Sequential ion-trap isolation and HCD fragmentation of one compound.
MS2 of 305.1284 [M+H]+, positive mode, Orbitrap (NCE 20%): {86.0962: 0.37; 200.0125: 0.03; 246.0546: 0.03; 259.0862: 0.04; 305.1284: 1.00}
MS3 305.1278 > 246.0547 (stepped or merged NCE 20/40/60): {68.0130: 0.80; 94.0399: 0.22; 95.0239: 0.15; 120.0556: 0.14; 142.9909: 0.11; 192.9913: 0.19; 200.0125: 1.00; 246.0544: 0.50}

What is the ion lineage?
C11H21N4O4S+ -(C3H9N)-> C8H12N3O4S+
{"formula": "C11H20N4O4S", "smiles": "CCOC(=O)c1cn[nH]c1S(=O)(=O)NCCN(C)CC"}
